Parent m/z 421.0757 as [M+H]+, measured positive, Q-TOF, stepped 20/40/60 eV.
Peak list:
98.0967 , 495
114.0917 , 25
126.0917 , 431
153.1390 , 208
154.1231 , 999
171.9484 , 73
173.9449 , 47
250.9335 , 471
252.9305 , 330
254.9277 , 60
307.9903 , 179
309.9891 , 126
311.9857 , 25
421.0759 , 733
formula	C17H22Cl2N2O4S
groups	amide, lactam, sulfone, benzene ring, aryl chloride
smiles	CS(=O)(=O)c1cc(C(=O)NCCCN2CCCCCC2=O)c(Cl)cc1Cl
